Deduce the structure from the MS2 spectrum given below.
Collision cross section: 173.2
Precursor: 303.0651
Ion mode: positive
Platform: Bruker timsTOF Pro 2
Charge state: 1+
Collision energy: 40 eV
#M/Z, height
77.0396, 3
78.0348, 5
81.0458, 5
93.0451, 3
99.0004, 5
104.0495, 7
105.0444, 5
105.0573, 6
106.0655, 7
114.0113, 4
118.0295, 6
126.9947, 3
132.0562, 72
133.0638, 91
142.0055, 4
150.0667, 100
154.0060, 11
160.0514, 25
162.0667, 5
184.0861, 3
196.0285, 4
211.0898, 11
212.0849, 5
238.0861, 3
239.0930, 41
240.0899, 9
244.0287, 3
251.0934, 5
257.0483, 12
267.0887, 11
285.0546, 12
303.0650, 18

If [M+H]+ is correct, the neutral compound is 303.0651 - 1.0073 = 302.0578 Da.
We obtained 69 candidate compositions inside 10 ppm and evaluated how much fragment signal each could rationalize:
C10H12FN4O4P -0.6 ppm, 93%
C11H12ClFN4O3 -1.2 ppm, 97%
C6H13Cl2FN8O +1.6 ppm, 94%
C14H11ClN4O2 +2.6 ppm, 96%
Fragment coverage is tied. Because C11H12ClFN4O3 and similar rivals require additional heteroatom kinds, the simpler C14H11ClN4O2 is chosen (+2.6 ppm; RDBE 11).
Explained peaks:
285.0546 C14H10ClN4O+, loss of water (H2O)
239.0930 C13H11N4O+, loss of CHClO
160.0514 C8H6N3O+, loss of C6H6ClNO
154.0060 C7H5ClNO+, loss of C7H7N3O
132.0562 C7H6N3+, loss of C7H6ClNO2
Product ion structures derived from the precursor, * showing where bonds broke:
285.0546 *c1c(Cl)cccc1NC(=O)c1cnc2n[nH]c(C)c2c1
160.0514 *C(=O)c1cnc2n[nH]c(C)c2c1
154.0060 *C(=O)Nc1cccc(Cl)c1*
132.0562 *c1cnc2n[nH]c(C)c2c1
This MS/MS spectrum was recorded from Cc1[nH]nc2ncc(C(=O)Nc3cccc(Cl)c3O)cc12, which has the formula C14H11ClN4O2.
